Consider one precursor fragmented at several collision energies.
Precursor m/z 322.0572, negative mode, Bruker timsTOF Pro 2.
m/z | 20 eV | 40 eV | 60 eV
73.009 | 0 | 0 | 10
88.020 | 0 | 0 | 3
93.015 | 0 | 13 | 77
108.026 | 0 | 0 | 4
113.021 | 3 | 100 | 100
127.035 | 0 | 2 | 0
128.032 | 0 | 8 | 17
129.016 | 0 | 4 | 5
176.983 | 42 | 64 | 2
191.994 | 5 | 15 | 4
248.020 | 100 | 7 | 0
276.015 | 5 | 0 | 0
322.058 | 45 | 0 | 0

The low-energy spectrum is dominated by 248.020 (C9H8F2NO3S-), the high-energy spectrum by 113.021 (C6H3F2-).
1. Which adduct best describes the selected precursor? [M-H]-
2. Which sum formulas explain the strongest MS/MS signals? 248.020 C9H8F2NO3S-, 113.021 C6H3F2-
3. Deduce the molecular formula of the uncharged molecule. C12H15F2NO5S
4. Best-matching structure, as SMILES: CCOC(=O)C(C)(O)CNS(=O)(=O)c1cc(F)cc(F)c1
